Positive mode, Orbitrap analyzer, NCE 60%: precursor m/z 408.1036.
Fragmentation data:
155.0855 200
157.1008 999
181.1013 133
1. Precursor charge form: [M+H]+
2. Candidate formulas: C20H22ClNO4S (+1.3 ppm), C16H15F2N7O2S (-3.1 ppm), C14H18FN3O10 (-3.2 ppm); 97 CHNOPSFCl formulas within 5 ppm
3. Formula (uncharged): C20H22ClNO4S
4. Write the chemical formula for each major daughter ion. 181.1013 C14H13+, 157.1008 C12H13+, 155.0855 C12H11+
5. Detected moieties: carboxylic acid; sulfonamide; benzene ring; aryl chloride
6. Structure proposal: Cc1ccc2c(c1CCC(=O)O)CCC(NS(=O)(=O)c1ccc(Cl)cc1)C2
7. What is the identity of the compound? terutroban
